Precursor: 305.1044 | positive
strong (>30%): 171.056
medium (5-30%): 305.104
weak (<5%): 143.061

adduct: [M+H]+
candidate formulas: C17H12N4O2 (+3.6 ppm), C14H16N4O2S (-7.5 ppm), C15H22Cl2O2 (-8.4 ppm); 53 CHNOPSFCl formulas within 10 ppm
formula: C17H12N4O2
precursor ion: C17H13N4O2+
groups: amide; phenol; nitrile; benzene ring; pyrazole
smiles: N#Cc1ccc(O)c(NC(=O)c2cccc(-n3cccn3)c2)c1
name: N-(5-cyano-2-hydroxyphenyl)-3-(1H-pyrazol-1-yl)benzamide
instrument: Bruker timsTOF Pro 2
collision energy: 20 eV
